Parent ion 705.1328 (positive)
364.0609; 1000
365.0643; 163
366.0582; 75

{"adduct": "[2M+Na]+", "formula": "C13H15F4NO3S", "instrument": "Bruker timsTOF Pro 2", "collision_energy": "20/40/60 eV combined", "ccs": "229.5"}
